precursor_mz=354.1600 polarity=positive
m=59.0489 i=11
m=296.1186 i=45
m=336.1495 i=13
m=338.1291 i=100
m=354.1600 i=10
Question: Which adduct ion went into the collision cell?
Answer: [M+H]+
Question: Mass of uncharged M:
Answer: 353.1528
Question: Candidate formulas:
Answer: C23H19N3O (-0.3 ppm), C13H25F2N5S2 (+2.2 ppm), C12H22ClF2N7O (-4.3 ppm), C21H24NO2P (-4.9 ppm); 27 CHNOPSFCl formulas within 5 ppm
Question: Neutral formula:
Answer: C23H19N3O
Question: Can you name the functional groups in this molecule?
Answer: alcohol; nitrile; benzene ring; imidazole
Question: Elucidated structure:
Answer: CC(C)(O)c1ccc2c(c1)ncn2-c1cccc(-c2ccccc2C#N)c1
Question: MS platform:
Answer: Orbitrap ID-X
Question: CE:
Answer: NCE 60%
